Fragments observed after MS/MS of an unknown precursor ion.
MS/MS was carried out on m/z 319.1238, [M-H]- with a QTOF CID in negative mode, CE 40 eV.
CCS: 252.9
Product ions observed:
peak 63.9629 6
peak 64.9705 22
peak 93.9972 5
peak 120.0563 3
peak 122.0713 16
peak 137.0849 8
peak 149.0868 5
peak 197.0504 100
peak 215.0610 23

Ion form [M-H]-; neutral M computed as 319.1238 + 1.0073 = 320.1311.
Within 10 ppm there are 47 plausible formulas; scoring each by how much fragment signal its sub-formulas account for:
C15H20N4O2S +1.2 ppm, 100%
C12H21FN4O3S -2.4 ppm, 100%
C13H25N2O3PS -4.0 ppm, 100%
C14H25ClN2O2S -4.5 ppm, 91%
C12H18F2N4O4 +4.6 ppm, 85%
Tie-break: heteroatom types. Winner C15H20N4O2S (+1.2 ppm, RDBE 8); runner-up C12H21FN4O3S needs more element kinds.
My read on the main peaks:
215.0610 C7H11N4O2S-, loss of C8H8
197.0504 C7H9N4OS-, loss of C8H10O
137.0849 C6H9N4-, loss of C9H10O2S
122.0713 C6H8N3-, loss of C9H11NO2S
120.0563 C6H6N3-, loss of C9H13NO2S
93.9972 CH4NO2S-, loss of C14H15N3
64.9705 HO2S-, loss of C15H18N4
63.9629 O2S-, loss of C15H19N4
Fragment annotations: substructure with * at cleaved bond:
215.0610 *S(=O)(=O)NCc1nnc(C2CC2)n1C
137.0849 *NCc1nnc(C2CC2)n1*
122.0713 *c1nnc(C2CC2)n1C
120.0563 *c1nnc(C2CC2)n1C
Formula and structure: C15H20N4O2S; Cn1c(CNS(=O)(=O)CCc2ccccc2)nnc1C1CC1
